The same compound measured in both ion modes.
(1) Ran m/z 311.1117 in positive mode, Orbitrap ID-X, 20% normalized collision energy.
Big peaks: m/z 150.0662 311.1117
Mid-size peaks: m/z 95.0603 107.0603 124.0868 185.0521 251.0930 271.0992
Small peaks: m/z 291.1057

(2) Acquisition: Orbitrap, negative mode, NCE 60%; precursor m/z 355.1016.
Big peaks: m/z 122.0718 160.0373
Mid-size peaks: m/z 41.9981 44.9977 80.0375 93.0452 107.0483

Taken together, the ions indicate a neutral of 310.1044 from 311.1117 as [M+H]+; 310.1034 from 355.1016 as [M+HCOO]-.
formula	C14H13F3N4O
fragments	from the [M+H]+ precursor, 271.0992 C14H12FN4O+; 251.0930 C14H11N4O+; 150.0662 C7H8N3O+; 124.0868 C6H10N3+; 107.0603 C6H7N2+
smiles	O=C(Nc1ccccc1C(F)(F)F)N1CCc2nc[nH]c2C1
name	N-[2-(TRIFLUOROMETHYL)PHENYL]-1H,4H,5H,6H,7H-IMIDAZO[4,5-C]PYRIDINE-5-CARBOXAMIDE
